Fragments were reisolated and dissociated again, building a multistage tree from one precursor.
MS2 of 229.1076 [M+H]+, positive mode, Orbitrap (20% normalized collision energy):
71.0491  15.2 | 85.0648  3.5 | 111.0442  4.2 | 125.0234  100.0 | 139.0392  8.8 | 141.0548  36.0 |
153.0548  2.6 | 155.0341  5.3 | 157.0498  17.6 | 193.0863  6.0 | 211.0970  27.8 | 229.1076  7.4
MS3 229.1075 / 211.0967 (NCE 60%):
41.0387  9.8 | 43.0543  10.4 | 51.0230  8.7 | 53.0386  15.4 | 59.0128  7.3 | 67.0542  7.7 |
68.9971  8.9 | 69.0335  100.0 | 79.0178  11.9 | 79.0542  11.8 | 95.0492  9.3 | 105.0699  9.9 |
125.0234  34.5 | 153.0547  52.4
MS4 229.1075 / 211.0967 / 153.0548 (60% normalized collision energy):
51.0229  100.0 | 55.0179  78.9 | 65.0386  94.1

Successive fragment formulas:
C11H17O5+, minus H2O gives C11H15O4+, minus C3H6O gives C8H9O3+
- Formula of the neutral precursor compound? C11H16O5
- Chemical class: Pyranones and derivatives
- Report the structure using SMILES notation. CCCC(O)C(O)c1cc(OC)cc(=O)o1
- Any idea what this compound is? (1'S,2'R)-LL-P880gamma
